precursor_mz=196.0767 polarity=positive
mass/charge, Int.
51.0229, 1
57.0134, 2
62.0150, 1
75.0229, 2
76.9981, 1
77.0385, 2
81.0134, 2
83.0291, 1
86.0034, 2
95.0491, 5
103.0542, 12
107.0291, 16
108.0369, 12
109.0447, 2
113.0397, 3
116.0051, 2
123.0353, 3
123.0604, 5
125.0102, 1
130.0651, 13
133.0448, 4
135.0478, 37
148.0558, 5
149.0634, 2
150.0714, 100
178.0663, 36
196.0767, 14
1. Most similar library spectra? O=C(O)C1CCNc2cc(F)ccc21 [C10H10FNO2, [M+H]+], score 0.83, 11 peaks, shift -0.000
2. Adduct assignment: [M+H]+
3. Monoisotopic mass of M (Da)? 195.0696
4. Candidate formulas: C10H10FNO2 (-0.7 ppm), C5H11ClFN5 (+3.7 ppm)
5. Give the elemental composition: C10H10FNO2
6. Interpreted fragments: 178.0663 C10H9FNO+; 150.0714 C9H9FN+; 135.0478 C8H6FN+; 130.0651 C9H8N+; 107.0291 C7H4F+
7. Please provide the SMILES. O=C(O)C1CNc2ccc(F)cc2C1
8. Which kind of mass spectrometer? Orbitrap ID-X, MSn scans merged into one pseudo-MS2
9. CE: stepped or merged NCE 20/30/40/60
